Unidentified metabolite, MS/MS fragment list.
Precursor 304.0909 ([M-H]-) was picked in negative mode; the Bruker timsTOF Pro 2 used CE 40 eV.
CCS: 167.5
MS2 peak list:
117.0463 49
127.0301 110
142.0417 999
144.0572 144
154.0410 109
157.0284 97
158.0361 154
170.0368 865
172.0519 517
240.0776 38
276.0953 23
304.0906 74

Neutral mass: 305.0976. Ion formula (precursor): C15H12F2N3O2-. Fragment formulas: 172.0519 C9H6N3O-, 158.0361 C8H4N3O-, 144.0572 C8H6N3-. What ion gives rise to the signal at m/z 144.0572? C8H6N3-. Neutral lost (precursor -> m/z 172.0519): C6H6F2O. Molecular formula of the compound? C15H13F2N3O2. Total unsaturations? 10. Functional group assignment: amide; lactam; nitrile; benzene ring. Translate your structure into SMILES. N#Cc1ccc2c(c1)N(C(=O)CC1CC(F)(F)C1)CC(=O)N2.
